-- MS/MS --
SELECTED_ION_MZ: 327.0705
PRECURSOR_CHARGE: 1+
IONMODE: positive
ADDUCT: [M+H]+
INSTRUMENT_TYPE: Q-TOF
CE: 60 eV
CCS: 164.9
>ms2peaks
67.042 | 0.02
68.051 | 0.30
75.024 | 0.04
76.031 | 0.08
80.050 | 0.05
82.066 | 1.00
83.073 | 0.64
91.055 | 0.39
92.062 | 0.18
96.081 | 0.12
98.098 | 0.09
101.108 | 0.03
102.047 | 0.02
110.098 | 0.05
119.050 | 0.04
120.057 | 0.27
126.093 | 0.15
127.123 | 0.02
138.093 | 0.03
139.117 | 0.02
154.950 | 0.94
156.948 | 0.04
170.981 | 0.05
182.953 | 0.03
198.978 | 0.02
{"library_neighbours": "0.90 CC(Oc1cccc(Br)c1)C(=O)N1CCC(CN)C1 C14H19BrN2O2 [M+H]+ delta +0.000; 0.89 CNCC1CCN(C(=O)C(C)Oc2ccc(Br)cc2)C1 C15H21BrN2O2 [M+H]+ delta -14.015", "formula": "C14H19BrN2O2", "smiles": "CC(Oc1ccc(Br)cc1)C(=O)N1CCC(CN)C1"}
